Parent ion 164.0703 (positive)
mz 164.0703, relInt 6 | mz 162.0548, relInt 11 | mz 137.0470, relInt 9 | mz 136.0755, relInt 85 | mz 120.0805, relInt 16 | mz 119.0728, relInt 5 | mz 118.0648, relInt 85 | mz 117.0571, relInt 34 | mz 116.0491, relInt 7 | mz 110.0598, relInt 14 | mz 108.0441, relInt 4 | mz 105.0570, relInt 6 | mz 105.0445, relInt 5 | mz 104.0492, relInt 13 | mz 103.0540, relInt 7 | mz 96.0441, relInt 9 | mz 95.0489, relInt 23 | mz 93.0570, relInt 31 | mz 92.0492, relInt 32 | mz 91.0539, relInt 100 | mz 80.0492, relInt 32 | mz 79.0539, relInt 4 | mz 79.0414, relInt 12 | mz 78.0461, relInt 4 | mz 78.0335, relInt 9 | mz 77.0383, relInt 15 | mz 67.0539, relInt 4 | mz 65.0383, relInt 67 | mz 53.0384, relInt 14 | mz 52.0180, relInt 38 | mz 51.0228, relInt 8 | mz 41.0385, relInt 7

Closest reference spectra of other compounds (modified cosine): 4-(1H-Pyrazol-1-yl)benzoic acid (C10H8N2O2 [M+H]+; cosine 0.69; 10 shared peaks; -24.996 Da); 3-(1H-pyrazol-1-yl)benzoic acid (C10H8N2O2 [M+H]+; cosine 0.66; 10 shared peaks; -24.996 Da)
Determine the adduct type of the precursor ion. [M+H]+
Top-ranked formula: C9H9NO2
Major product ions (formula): 136.0755 C8H10NO+; 118.0648 C8H8N+; 117.0571 C8H7N+; 92.0492 C6H6N+; 80.0492 C5H6N+
Which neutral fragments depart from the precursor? CO (carbon monoxide) to 136.0755, CH2O2 (formic acid (or H2O + CO)) to 118.0648
Known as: 5-cyclopropylnicotinic acid
Annotated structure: O=C(O)c1cncc(C2CC2)c1
MS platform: Orbitrap ID-X
Energy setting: 60% (normalized)
